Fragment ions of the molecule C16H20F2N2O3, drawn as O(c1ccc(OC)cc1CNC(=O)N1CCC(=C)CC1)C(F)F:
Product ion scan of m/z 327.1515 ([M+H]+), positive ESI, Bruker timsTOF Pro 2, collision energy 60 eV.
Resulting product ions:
ProductMz	RelativeIntensity (%)
77.0397	24
79.0558	32
83.0302	21
96.0379	22
109.0459	67
109.0658	28
137.0604	100
139.0564	23
Ion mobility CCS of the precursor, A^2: 174.3
